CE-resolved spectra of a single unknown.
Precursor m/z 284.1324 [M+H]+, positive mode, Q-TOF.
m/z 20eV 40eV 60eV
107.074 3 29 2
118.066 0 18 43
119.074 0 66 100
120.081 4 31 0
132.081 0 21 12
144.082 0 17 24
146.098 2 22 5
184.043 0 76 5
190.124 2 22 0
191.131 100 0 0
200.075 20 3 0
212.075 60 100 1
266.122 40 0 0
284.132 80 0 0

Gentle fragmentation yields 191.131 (C12H17NO+) as the main ion, while stronger fragmentation makes 119.074 (C8H9N+) the main ion.
{"fragments": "266.122 C14H20NO2S+, 212.075 C10H14NO2S+, 200.075 C9H14NO2S+, 191.131 C12H17NO+, 190.124 C12H16NO+, 184.043 C8H10NO2S+, 146.098 C10H12N+, 144.082 C10H10N+", "formula": "C14H21NO3S", "smiles": "CN(CC1CCOC1)c1ccc(S(=O)(=O)CC)cc1"}
